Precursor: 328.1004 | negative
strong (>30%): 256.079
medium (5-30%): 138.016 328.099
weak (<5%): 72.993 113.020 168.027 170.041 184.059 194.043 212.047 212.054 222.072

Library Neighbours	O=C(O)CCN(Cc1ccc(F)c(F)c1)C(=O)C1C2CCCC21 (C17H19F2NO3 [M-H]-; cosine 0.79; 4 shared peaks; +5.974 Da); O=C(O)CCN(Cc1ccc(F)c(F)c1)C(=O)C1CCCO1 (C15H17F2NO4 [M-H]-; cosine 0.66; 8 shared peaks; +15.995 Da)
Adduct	[M-H]-
Formula	C15H17F2NO5
Smiles	O=C(O)CCN(Cc1ccc(F)c(F)c1)C(=O)C1COCCO1
Instrument	Bruker timsTOF Pro 2
Collision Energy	20/40/60 eV combined
Ccs	184.3
